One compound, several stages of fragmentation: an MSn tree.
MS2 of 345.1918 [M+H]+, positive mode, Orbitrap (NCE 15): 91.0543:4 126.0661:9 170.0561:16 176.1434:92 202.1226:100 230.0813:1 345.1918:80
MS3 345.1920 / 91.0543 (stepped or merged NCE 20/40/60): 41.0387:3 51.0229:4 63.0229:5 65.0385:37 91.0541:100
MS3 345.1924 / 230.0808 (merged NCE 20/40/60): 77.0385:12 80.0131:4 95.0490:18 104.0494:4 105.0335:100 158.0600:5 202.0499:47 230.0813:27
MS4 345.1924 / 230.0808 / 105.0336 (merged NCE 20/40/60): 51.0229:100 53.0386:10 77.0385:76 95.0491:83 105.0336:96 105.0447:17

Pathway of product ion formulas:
C18H25N4O3+, minus C11H18N4O3 gives C7H7+
Q: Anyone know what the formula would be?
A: C18H24N4O3
Q: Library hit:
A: 4-benzyl-N-[2-(2,5-dioxoimidazolidin-1-yl)ethyl]piperidine-1-carboxamide
Q: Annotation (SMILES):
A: O=C(NCCN1C(=O)CNC1=O)N1CCC(Cc2ccccc2)CC1
